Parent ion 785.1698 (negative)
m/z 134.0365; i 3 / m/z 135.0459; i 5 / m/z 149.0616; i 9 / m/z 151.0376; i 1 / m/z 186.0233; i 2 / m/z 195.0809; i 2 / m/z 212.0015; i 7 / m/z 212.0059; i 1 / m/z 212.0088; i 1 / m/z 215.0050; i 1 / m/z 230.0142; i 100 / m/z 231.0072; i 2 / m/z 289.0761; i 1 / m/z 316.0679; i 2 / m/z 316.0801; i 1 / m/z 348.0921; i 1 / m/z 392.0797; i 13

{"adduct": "[2M-H]-", "formula": "C18H19NO7S", "fragments": "212.0015 C8H6NO4S-, 149.0616 C9H9O2-, 135.0459 C8H7O2-", "smiles": "COC(=O)c1ccc(OC)c(S(=O)(=O)NCCc2ccc(C(=O)O)cc2)c1", "instrument": "Bruker timsTOF Pro 2", "collision_energy": "60 eV", "ccs": "271.2"}
